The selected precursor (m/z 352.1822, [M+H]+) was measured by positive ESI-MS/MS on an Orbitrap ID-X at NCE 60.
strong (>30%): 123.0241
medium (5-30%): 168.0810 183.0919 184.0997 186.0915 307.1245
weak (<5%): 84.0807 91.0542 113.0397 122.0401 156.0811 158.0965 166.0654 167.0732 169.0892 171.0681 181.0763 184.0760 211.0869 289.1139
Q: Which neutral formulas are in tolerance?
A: C13H24ClF2N7 (-0.2 ppm), C21H22FN3O (+0.7 ppm), C13H29N5O2S2 (-3.8 ppm), C20H27ClFNO (-4.5 ppm); 21 CHNOPSFCl formulas within 5 ppm
Q: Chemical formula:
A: C21H22FN3O
Q: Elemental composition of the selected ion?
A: C21H23FN3O+
Q: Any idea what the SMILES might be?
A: CN(C)C1CCc2[nH]c3ccc(NC(=O)c4ccc(F)cc4)cc3c2C1
